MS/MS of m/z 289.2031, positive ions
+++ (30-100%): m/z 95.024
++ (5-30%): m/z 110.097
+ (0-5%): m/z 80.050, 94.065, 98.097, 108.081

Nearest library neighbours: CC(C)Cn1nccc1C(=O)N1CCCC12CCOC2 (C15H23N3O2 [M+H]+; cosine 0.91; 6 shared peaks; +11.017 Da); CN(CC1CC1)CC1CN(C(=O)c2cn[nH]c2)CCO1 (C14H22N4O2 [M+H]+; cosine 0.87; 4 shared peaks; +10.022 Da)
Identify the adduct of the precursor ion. [M+H]+
Molecular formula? C16H24N4O
Identify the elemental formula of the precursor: C16H25N4O+
SMILES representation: O=C(NC1(C2CCNC2)CC1)c1ccnn1C1CCCC1
Instrument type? Bruker timsTOF Pro 2
Which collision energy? 60 eV
Collision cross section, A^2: 175.9
